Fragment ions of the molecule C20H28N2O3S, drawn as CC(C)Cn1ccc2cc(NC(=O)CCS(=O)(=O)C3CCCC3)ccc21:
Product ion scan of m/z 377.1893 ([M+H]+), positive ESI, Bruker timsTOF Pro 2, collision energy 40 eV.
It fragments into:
(74.9901,97); (102.9853,649); (117.0373,81); (120.9960,528); (133.0769,163); (145.0766,80); (172.1122,57); (187.0875,206); (187.1239,183); (188.1308,113); (189.1397,728); (201.1022,47); (201.1395,150); (225.1390,256); (226.1357,89); (243.1500,1000)
CCS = 199.4
